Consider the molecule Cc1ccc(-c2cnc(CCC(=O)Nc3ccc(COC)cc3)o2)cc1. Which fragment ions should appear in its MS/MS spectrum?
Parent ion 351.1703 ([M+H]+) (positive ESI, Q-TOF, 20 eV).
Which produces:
abundant [> 30 %]: m/z 214.087 [C13H12NO2+]
less abundant [5–30 %]: m/z 172.076 [C11H10NO+]	333.161 [C21H21N2O2+]	351.172 [C21H23N2O3+]
